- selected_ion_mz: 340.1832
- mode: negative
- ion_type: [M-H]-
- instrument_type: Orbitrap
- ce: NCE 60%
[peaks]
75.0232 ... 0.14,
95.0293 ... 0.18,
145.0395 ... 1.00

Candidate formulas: C14H32ClN3O2S (+0.3 ppm), C20H24FN3O (+0.4 ppm), C13H21F2N9 (+4.9 ppm); 17 CHNOPSFCl formulas within 5 ppm. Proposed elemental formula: C20H24FN3O. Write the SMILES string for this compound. CCN(CC)CCN1C(=O)c2ccccc2NC1c1cccc(F)c1.
